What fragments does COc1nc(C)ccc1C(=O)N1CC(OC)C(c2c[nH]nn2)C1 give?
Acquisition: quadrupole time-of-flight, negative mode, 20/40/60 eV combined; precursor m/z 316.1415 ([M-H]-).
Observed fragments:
**above 30% of base peak** 316.141 [C15H18N5O3-],284.115 [C14H14N5O2-]
**5-30%** 224.083,105.046 [C6H5N2-]
**below 5%** 266.105 [C14H12N5O-],229.099 [C13H13N2O2-],151.051 [C7H7N2O2-]
Ion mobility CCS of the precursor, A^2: 181.8
